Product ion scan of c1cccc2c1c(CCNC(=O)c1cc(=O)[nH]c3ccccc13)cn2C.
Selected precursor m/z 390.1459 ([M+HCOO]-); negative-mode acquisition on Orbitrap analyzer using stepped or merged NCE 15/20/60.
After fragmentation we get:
44.9976 0.05 / 116.0499 0.06 C8H6N- / 144.0447 1.00 C9H6NO- / 344.1402 0.98 C21H18N3O2-
